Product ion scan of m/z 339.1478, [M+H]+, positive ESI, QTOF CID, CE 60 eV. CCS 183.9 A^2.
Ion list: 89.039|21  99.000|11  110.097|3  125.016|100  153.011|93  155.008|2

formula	C17H23ClN2O3
groups	ester; amide; methoxy; tertiary amine; benzene ring; piperidine; aryl chloride
smiles	COC(=O)CN1CCCC(CNC(=O)c2ccc(C)cc2Cl)C1
